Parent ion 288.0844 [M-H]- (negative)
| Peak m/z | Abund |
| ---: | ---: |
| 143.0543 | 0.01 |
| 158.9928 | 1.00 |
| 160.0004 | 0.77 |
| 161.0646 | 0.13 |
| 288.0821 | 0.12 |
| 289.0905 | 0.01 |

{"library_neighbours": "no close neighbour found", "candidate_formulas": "C11H19N3O2S2 (-0.7 ppm), C10H19Cl2F2N3 (-2.5 ppm), C9H16N5O4P (-8.0 ppm), C10H16ClN5O3 (-8.6 ppm); 39 CHNOPSFCl formulas within 10 ppm", "formula": "C11H19N3O2S2", "precursor_ion": "C11H18N3O2S2-", "smiles": "CCNc1nnc(SCC(O)CC2(O)CCC2)s1", "instrument": "Bruker timsTOF Pro 2", "collision_energy": "20 eV", "ccs": "183.9"}
